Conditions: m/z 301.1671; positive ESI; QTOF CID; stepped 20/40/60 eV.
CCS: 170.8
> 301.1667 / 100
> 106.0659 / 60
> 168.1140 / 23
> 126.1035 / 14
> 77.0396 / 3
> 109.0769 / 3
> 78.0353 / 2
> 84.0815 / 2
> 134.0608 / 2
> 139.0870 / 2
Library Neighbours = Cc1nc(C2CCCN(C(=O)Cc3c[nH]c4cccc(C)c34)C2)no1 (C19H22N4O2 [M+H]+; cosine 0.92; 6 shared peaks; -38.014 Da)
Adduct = [M+H]+
Formula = C16H20N4O2
Smiles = Cc1nc(C2CCCN(C(=O)CCc3ccncc3)C2)no1
Name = 1-[3-(5-methyl-1,2,4-oxadiazol-3-yl)piperidin-1-yl]-3-(pyridin-4-yl)propan-1-one
